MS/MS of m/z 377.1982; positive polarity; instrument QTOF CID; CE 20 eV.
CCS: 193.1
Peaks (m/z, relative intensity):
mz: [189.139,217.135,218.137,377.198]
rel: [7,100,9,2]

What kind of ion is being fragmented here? [M+H]+. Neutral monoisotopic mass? 376.1899. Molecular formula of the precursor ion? C22H25N4O2+. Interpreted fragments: 217.135 C13H17N2O+, 189.139 C12H17N2+. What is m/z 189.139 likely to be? C12H17N2+. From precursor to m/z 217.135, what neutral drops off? C9H8N2O. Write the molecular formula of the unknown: C22H24N4O2. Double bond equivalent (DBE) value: 13. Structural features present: lactam, tertiary amine, benzene ring. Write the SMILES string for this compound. Cc1ccccc1-c1nc(CN(C)C2CCN(Cc3ccccc3)C2=O)no1.
